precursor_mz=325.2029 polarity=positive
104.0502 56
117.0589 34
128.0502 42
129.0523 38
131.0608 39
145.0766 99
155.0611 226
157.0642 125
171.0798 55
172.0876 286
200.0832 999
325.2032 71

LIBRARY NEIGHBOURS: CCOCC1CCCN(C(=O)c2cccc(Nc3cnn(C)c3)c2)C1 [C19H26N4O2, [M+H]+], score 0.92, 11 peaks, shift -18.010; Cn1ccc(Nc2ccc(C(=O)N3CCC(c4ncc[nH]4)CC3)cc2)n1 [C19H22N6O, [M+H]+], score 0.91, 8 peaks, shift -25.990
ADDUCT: [M+H]+
NEUTRAL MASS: 324.1950
CANDIDATE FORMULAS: C19H24N4O (+1.9 ppm), C9H22F2N10O (+3.1 ppm), C13H26F2N4O3 (-5.2 ppm), C14H30FN2O3P (-6.7 ppm), C16H34ClO2P (-8.9 ppm); 24 CHNOPSFCl formulas within 10 ppm
FORMULA: C19H24N4O
SMILES: Cn1cc(Nc2cccc(C(=O)N(C3CCCC3)C3CC3)c2)cn1
INSTRUMENT: Bruker timsTOF Pro 2
COLLISION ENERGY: stepped 20/40/60 eV
CCS: 180.2
